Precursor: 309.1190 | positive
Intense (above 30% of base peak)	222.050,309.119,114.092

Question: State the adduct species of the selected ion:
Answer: [M+H]+
Question: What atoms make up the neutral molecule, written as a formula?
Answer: C14H17FN4OS
Question: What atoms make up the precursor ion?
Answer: C14H18FN4OS+
Question: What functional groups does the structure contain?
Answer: tertiary amine; thioether; benzene ring; morpholine; aryl fluoride
Question: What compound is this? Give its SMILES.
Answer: C(CSc1nnc(-c2ccccc2F)[nH]1)N1CCOCC1
Question: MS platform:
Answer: Bruker timsTOF Pro 2
Question: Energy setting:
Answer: 20 eV
Question: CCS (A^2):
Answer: 166.8
